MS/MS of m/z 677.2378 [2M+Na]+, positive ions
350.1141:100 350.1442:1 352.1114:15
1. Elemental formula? C16H22ClNO4
2. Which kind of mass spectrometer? Bruker timsTOF Pro 2
3. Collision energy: stepped 20/40/60 eV
4. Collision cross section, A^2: 264.0
